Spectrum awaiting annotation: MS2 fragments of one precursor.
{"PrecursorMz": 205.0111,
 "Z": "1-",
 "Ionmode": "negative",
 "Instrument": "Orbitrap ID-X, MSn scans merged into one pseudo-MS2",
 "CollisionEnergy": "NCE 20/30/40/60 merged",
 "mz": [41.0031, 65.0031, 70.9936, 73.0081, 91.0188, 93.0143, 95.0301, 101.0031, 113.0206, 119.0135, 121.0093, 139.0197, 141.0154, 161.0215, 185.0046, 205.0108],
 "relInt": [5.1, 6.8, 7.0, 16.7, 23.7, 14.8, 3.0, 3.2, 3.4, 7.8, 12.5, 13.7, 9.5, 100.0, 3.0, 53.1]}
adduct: [M-H]-
formula: C8H5F3O3
smiles: O=C(O)c1ccc(C(F)(F)F)c(O)c1
name: 3-hydroxy-4-(trifluoromethyl)benzoic Acid
